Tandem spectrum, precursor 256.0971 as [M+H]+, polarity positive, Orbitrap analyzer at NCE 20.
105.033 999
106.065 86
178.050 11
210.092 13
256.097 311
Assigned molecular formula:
C15H13NO3
Identify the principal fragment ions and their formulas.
106.065 C7H8N+, 105.033 C7H5O+
RDBE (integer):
10
Can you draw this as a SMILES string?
O=C(c1ccccc1)c1ccc2n1CCC2C(=O)O
Any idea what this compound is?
Ketorolac
